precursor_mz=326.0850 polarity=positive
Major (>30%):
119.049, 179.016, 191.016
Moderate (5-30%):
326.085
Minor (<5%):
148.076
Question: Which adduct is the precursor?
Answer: [M+H]+
Question: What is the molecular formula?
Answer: C18H15NO3S
Question: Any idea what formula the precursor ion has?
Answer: C18H16NO3S+
Question: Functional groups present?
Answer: amide, ketone, benzene ring, furan, thiophene
Question: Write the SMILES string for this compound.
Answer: Cc1ccccc1C(=O)NCc1ccc(C(=O)c2ccco2)s1
Question: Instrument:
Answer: Orbitrap ID-X
Question: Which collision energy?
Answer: NCE 15%
